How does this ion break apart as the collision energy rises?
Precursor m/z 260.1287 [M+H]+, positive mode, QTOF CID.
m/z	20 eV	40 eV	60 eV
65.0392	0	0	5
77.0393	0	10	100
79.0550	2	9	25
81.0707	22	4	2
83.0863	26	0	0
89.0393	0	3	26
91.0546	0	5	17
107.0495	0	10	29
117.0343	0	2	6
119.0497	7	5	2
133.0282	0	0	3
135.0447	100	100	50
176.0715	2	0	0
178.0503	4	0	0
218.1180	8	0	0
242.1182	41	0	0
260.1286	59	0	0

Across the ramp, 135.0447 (C8H7O2+) is the base peak at the low end and 77.0393 (C6H5+) at the high end.
Formula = C15H17NO3
Smiles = O=C(CC1C=CCC1)NCc1cccc(C(=O)O)c1
Name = 3-{[2-(cyclopent-2-en-1-yl)acetamido]methyl}benzoic acid
